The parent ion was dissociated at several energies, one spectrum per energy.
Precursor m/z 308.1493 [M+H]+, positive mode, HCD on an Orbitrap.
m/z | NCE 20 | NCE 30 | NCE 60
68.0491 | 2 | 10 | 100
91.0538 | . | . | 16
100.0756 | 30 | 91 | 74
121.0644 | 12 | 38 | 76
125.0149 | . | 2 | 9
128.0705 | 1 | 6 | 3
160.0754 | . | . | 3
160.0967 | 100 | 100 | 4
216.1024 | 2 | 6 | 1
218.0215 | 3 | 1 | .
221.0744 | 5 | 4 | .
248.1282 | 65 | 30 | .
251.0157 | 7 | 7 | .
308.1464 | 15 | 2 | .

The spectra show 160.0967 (C7H14NO3+) as the strongest signal at low energy, with 68.0491 (C4H6N+) taking its place at high energy.
Formula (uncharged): C16H21NO5
Deduced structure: c1c(CC(=O)N2CC(OC)CC2C(=O)OC)cccc1OC
